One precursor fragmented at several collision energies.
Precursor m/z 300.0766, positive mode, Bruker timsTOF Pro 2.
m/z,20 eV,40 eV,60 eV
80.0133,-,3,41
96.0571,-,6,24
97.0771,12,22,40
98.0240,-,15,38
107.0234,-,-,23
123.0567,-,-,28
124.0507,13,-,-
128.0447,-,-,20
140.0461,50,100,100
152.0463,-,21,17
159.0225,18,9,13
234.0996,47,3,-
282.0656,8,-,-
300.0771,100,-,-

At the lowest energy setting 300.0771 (C10H14N5O4S+) is the base peak; at the highest, 140.0461 (C5H6N3O2+) is.
Adduct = [M+H]+
Fragments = 159.0225 C5H7N2O2S+, 140.0461 C5H6N3O2+, 128.0447 C4H6N3O2+, 124.0507 C5H6N3O+, 107.0234 C5H3N2O+, 97.0771 C5H9N2+, 96.0571 C4H6N3+
Formula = C10H13N5O4S
Smiles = CCn1cc(S(=O)(=O)Nc2cc(C(=O)O)n(C)n2)cn1
